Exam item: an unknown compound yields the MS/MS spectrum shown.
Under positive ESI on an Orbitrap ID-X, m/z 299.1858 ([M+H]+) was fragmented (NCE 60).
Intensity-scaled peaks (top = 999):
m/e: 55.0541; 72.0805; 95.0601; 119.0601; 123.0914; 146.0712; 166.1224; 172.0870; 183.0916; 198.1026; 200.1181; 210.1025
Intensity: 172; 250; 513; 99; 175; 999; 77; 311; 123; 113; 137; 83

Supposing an [M+H]+ ion, M works out to 299.1858 - 1.0073 = 298.1785 Da.
There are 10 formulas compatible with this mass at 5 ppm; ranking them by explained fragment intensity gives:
C17H22N4O -2.8 ppm, 100%
C10H19FN10 +2.4 ppm, 87%
C9H26N6O3S -0.6 ppm, 29%
C12H22F4N4 +1.6 ppm, 17%
Fragment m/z 166.1224 (C10H16NO+) is derivable from C17H22N4O only; C10H19FN10 lacks the atoms for it.
Formula C17H22N4O matches the most product ion signal (-2.8 ppm, 9 rings plus double bonds).
Fragment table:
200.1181 C12H14N3+, loss of C5H9NO
172.0870 C10H10N3+, loss of C7H13NO
146.0712 C8H8N3+, loss of C9H15NO
123.0914 C7H11N2+, loss of C10H12N2O
95.0601 C5H7N2+, loss of C12H16N2O
72.0805 C4H10N+, loss of C13H13N3O
55.0541 C4H7+, loss of C13H16N4O
Substructure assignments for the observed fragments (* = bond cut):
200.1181 *C1CCN(c2nc(C)ccc2C#N)CC1
72.0805 *N1CCCC1
55.0541 *CCCC*
The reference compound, Cc1ccc(C#N)c(N2CCC(C(=O)N3CCCC3)CC2)n1, has the formula C17H22N4O.
